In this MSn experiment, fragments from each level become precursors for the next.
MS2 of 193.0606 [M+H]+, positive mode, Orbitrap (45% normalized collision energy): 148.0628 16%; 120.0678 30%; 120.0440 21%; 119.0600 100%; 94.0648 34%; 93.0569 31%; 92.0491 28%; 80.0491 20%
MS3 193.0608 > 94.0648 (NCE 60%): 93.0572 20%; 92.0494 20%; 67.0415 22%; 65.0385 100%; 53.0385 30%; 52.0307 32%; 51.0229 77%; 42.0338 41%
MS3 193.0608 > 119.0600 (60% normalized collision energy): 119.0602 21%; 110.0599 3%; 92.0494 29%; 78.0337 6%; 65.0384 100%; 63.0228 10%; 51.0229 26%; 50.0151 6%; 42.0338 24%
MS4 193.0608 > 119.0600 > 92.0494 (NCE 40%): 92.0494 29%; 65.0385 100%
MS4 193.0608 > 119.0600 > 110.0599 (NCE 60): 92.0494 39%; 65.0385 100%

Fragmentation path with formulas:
C9H9N2O3+ -(C2H2O3)-> C7H7N2+ -(CHN)-> C6H6N+
{"formula": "C9H8N2O3", "smiles": "Cn1cc(-c2ccc(C(=O)O)o2)cn1"}
